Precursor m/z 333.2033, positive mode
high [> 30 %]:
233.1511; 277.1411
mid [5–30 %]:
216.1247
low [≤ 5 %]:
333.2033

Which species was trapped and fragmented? [M+H]+
Which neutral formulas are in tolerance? C16H24N6O2 (-0.2 ppm), C13H25FN6O3 (-3.6 ppm), C11H24F4N6O (+3.8 ppm); 13 CHNOPSFCl formulas within 5 ppm
What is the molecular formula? C16H24N6O2
Neutral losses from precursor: C4H8 (butene) to 277.1411; C5H8O2 (a Boc group, as isobutene + CO2) to 233.1511
Structure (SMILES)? Cc1nnc2c(N3CCC(NC(=O)OC(C)(C)C)CC3)nccn12
MS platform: Orbitrap ID-X
CE: NCE 15%
